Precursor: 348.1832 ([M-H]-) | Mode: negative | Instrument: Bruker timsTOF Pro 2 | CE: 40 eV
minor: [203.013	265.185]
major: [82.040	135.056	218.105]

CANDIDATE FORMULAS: C20H23N5O (+0.6 ppm), C12H27N7O3S (+2.5 ppm), C18H28N3O2P (-4.1 ppm), C20H28FNOS (+8.3 ppm), C10H26F3N7OS (+9.5 ppm); 31 CHNOPSFCl formulas within 10 ppm
FORMULA: C20H23N5O
FRAGMENTS: 218.105 C10H12N5O-, 135.056 C7H7N2O-, 82.040 C3H4N3-
GROUPS: amide, benzene ring, pyrazole
SMILES: Cn1nccc1CCC(=O)Nc1ccnn1C1CCCc2ccccc21
